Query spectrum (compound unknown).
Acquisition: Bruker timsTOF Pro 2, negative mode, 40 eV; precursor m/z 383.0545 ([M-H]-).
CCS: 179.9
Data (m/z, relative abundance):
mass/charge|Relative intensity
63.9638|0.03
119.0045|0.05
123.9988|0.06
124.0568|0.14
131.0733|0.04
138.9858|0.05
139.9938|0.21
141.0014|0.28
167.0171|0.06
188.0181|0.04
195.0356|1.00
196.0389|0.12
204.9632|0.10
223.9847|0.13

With [M-H]- as the ion type, we get M = 383.0545 + 1.0073 = 384.0618.
Exam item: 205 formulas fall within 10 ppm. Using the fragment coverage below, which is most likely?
C17H21O4PS2 -0.3 ppm, 100%
C15H15F2N4O2PS -0.9 ppm, 100%
C16H17FN2O4S2 +1.0 ppm, 100%
Product-ion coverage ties C16H17FN2O4S2 with C17H21O4PS2; formula assigned as C16H17FN2O4S2 (+1.0 ppm, RDBE 9).
Main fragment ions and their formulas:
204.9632 C6H5O4S2-, loss of C10H11FN2
167.0171 C8H7O2S-, loss of C8H9FN2O2S
141.0014 C6H5O2S-, loss of C10H11FN2O2S
139.9938 C6H4O2S-, loss of C10H12FN2O2S
138.9858 C6H3O2S-, loss of C10H13FN2O2S
124.0568 C7H7FN-, loss of C9H9NO4S2
123.9988 C6H4OS-, loss of C10H12FN2O3S
Candidate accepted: c1cccc(F)c1N(C)S(=O)(=O)c1cccc(S(=O)(=O)NC2CC2)c1, C16H17FN2O4S2.
